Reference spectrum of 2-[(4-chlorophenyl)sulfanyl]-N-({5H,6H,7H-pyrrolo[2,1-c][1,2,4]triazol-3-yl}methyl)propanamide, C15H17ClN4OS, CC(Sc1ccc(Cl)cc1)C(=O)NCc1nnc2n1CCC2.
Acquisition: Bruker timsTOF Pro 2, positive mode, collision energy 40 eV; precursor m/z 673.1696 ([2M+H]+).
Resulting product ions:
122.0708 (2), 139.0978 (11), 147.0649 (2), 337.0888 (100)
